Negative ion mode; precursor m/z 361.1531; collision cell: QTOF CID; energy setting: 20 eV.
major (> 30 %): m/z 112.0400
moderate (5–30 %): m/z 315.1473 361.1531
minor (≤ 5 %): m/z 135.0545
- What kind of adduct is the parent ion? [M+HCOO]-
- Which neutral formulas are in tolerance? C9H20N10OS (+2.1 ppm), C16H20N4O3 (+4.3 ppm), C14H22F2N4S (+5.0 ppm), C12H26ClFN2O4 (-5.1 ppm); 36 CHNOPSFCl formulas within 10 ppm
- Anyone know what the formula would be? C16H20N4O3
- Resolved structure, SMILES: CNC(=O)C1CC(=O)N(C2CN(C(=O)c3cncc(C)c3)C2)C1
